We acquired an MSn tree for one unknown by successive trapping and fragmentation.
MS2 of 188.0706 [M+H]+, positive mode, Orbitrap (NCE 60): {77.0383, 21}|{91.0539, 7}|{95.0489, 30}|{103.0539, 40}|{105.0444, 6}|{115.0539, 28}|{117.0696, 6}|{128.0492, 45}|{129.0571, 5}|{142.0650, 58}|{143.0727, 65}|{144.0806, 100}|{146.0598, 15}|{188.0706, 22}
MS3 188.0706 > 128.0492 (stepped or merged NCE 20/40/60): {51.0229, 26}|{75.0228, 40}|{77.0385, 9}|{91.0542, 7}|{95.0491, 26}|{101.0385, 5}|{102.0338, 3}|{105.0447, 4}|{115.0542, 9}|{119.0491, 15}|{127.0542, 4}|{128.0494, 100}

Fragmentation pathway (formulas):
C11H10NO2+ -(C2H4O2)-> C9H6N+
{"formula": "C11H9NO2", "smiles": "Cc1ccc2cc(C(=O)O)ccc2n1"}
